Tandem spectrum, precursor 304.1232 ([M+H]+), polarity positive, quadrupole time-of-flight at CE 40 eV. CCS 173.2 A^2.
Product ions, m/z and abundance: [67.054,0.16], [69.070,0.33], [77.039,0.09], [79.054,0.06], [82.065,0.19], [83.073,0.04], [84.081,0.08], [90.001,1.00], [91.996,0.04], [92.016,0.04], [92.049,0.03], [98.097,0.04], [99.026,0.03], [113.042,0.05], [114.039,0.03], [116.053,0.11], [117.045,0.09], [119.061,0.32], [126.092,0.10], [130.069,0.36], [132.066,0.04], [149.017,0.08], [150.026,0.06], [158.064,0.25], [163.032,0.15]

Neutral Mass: 303.1154
Precursor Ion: C14H18N5OS+
Fragments: 130.069 C6H12NS+; 90.001 C2H4NOS+; 69.070 C5H9+
Diagnostic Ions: 77.039 = phenyl
Formula: C14H17N5OS
Rdbe: 9
Groups: amide; thioether; benzene ring
Smiles: O=C(CSc1nnnn1-c1ccccc1)NC1CCCC1
